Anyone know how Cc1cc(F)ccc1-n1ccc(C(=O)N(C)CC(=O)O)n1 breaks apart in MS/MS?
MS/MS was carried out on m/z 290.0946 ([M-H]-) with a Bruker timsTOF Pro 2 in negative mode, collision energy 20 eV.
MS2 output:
134.0406: 0.06; 148.0571: 1.00; 175.0680: 0.98 C10H8FN2-; 219.0935: 0.15; 246.1056: 0.07 C13H13FN3O-; 290.0960: 0.56 C14H13FN3O3-
Collision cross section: 171.9
